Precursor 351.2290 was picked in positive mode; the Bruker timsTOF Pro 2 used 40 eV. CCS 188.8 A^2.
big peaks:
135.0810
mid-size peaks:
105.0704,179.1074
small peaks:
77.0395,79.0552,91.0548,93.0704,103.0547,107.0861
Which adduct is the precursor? [M+H]+. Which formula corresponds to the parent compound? C19H30N2O4. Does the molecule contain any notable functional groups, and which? amide, alcohol, methoxy, tertiary amine, benzene ring, piperidine. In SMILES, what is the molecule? CCOCc1cc(CN2CCCC(O)(CC(=O)NC)C2)ccc1OC. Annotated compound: 2-(1-{[3-(ethoxymethyl)-4-methoxyphenyl]methyl}-3-hydroxypiperidin-3-yl)-N-methylacetamide.
